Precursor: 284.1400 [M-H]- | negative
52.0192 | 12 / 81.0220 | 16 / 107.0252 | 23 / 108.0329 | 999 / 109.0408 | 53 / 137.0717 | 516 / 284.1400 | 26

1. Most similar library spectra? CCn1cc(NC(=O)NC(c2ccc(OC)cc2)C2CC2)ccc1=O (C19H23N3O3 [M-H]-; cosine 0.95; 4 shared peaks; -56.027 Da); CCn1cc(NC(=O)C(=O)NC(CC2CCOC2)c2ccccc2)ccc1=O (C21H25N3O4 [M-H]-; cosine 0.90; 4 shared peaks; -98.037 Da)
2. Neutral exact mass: 285.1477
3. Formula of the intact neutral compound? C16H19N3O2
4. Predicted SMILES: CCn1cc(NC(=O)NC(C)c2ccccc2)ccc1=O
5. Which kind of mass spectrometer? Orbitrap ID-X, MSn scans merged into one pseudo-MS2
6. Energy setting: merged NCE 20/30/40/60
